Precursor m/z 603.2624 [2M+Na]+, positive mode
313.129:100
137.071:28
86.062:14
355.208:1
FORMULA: C14H18N4O3
FRAGMENTS: 137.071 C7H9N2O+, 86.062 C4H8NO+
GROUPS: amide, lactam, urea, benzene ring
SMILES: c1cc(CNC(=O)N2CCNC(=O)CC2)cc(C(N)=O)c1
INSTRUMENT: Bruker timsTOF Pro 2
COLLISION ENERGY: 60 eV
CCS: 253.0
